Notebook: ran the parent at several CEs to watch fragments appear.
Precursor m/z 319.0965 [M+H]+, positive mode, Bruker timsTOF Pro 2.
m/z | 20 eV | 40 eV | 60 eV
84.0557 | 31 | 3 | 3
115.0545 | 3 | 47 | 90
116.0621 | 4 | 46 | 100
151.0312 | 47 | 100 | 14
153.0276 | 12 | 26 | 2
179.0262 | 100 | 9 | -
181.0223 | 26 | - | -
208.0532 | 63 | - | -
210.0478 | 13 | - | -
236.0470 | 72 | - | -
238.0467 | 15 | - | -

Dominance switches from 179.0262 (C10H8ClO+) to 116.0621 (C9H8+) across the collision energy range.
Top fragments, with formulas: 236.0470 C12H11ClNO2+; 208.0532 C11H11ClNO+; 179.0262 C10H8ClO+; 151.0312 C9H8Cl+; 116.0621 C9H8+; 115.0545 C9H7+; 84.0557 C3H6N3+. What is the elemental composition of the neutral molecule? C15H15ClN4O2. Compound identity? 2-{[1-(3-chlorophenyl)cyclopropyl]formamido}-N-(1H-pyrazol-4-yl)acetamide. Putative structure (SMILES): c1(Cl)cccc(C2(C(=O)NCC(=O)Nc3cn[nH]c3)CC2)c1.
